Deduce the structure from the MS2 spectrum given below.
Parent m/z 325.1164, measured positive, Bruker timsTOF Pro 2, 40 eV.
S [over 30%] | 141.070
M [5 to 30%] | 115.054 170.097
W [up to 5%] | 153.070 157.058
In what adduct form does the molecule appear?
[M+H]+
Chemical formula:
C16H15F3N2O2
Putative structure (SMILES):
O=C(CNC(=O)Cc1ccc2ccccc2c1)NCC(F)(F)F
State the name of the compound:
2-[2-(naphthalen-2-yl)acetamido]-N-(2,2,2-trifluoroethyl)acetamide
